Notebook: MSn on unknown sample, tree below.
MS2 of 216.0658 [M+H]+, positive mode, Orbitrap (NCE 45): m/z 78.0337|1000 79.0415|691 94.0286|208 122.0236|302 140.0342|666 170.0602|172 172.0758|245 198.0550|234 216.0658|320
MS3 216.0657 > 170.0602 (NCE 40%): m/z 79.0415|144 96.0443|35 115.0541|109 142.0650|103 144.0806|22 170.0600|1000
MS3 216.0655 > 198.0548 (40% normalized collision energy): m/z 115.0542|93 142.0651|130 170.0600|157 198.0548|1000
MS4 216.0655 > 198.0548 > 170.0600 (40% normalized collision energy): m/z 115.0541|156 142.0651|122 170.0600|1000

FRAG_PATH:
C12H10NO3+ -(CH2O2)-> C11H8NO+
C12H10NO3+ -(H2O)-> C12H8NO2+ -(CO)-> C11H8NO+
formula	C12H9NO3
name	3-phenoxypyridine-4-carboxylic acid
smiles	O=C(O)c1ccncc1Oc1ccccc1
